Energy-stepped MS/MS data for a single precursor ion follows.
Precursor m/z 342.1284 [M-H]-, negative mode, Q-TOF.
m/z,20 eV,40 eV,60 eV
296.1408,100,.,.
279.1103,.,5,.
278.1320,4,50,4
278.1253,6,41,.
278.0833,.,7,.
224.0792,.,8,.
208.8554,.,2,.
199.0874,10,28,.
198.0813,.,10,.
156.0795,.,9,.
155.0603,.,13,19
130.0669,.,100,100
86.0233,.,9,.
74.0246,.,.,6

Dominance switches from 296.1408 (C17H18N3O2-) to 130.0669 (C9H8N-) across the collision energy range.
formula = C18H21N3O2S
smiles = Cc1ccc2cc(C(=O)N3CSCC3C(=O)NCC3CC3)[nH]c2c1
